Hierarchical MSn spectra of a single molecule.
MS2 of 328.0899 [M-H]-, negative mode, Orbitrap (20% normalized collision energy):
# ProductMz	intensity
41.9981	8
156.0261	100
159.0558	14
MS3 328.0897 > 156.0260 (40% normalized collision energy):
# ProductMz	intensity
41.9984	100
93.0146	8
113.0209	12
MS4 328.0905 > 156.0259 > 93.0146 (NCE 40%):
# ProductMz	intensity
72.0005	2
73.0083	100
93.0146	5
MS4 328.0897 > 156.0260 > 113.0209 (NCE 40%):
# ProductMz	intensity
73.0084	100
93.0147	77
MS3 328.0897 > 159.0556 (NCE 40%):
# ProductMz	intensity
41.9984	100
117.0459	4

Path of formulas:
C17H12F2N3O2- -(C8H5F2NO)-> C9H7N2O-
{"formula": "C17H13F2N3O2", "smiles": "Fc1ccc(C(=O)NCCc2nnc(-c3ccccc3)o2)cc1F"}
